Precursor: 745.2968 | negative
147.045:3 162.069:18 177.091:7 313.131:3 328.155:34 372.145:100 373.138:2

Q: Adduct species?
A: [2M-H]-
Q: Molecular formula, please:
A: C20H23NO6
Q: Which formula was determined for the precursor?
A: C40H45N2O12-
Q: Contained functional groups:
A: carboxylic acid, amide, methoxy, benzene ring, furan
Q: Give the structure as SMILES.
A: COc1cc2c(cc1OC)C(CC(=O)O)N(C(=O)c1cc(C)oc1C)CC2
Q: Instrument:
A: Bruker timsTOF Pro 2
Q: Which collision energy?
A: 20/40/60 eV combined
Q: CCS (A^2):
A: 274.6
